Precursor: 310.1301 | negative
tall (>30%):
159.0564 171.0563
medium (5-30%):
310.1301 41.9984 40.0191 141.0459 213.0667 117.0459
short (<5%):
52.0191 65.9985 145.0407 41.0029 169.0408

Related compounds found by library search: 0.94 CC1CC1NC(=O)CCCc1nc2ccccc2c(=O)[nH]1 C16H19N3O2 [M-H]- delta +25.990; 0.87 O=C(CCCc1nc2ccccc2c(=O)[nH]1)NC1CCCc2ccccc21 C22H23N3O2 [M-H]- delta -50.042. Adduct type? [M-H]-. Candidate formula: C16H17N5O2. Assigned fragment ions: 171.0563 C10H7N2O-, 159.0564 C9H7N2O-, 141.0459 C9H5N2-, 41.9984 CNO-, 40.0191 C2H2N-. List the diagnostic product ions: 41.9984 = cyanate. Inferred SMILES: Cn1cc(NC(=O)CCCc2nc(=O)c3ccccc3[nH]2)cn1. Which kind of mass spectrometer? Orbitrap ID-X, MSn scans merged into one pseudo-MS2. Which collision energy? NCE 20/40/45/60 merged.
